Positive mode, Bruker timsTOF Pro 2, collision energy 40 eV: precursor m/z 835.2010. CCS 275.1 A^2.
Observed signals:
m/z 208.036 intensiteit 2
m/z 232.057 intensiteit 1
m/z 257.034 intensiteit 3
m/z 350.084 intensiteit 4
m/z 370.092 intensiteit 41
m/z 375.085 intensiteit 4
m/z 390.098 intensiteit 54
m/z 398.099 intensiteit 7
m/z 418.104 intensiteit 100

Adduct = [2M+H]+
Formula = C18H11F4N7O
Smiles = O=C(Nc1cccc(-c2nnn[nH]2)c1)c1cnn(-c2ccc(F)cc2)c1C(F)(F)F
